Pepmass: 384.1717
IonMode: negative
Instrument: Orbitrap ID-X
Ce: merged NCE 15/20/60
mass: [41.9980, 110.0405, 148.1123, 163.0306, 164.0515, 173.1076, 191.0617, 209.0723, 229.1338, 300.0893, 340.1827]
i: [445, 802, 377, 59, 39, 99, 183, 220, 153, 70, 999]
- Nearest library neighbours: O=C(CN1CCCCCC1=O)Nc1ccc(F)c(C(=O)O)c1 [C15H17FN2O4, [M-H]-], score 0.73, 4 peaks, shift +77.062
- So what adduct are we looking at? [M-H]-
- Deduce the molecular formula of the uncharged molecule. C21H24FN3O3
- Assign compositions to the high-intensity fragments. 340.1827 C20H23FN3O-; 229.1338 C14H17N2O-; 173.1076 C11H13N2-; 164.0515 C9H7FNO-; 148.1123 C10H14N-; 110.0405 C6H5FN-; 41.9980 CNO-
- What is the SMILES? CC(C)(C)c1ccc(NC(=O)NCC2CN(c3ccc(F)cc3)C(=O)O2)cc1
